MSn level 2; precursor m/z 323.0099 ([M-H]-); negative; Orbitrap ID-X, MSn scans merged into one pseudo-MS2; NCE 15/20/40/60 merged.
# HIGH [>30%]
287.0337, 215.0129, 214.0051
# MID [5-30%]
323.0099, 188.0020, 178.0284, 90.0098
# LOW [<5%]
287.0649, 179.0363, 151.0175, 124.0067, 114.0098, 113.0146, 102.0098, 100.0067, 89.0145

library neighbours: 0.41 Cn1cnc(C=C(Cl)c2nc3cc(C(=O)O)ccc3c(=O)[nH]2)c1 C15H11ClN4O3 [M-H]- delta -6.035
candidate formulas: C12H4N8O2S (-1.9 ppm), C13H10Cl2N4O2 (-2.8 ppm), C10H10ClF5O4 (-4.9 ppm); 59 CHNOPSFCl formulas within 5 ppm
formula: C13H10Cl2N4O2
neutral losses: ClH (hydrogen chloride) to 287.0337
groups: ester; nitrile; benzene ring; pyrazole; aryl chloride
smiles: CCOC(=O)c1nn(-c2ccc(Cl)cc2Cl)c(N)c1C#N
name: ethyl 5-amino-4-cyano-1-(2,4-dichlorophenyl)-1H-pyrazole-3-carboxylate
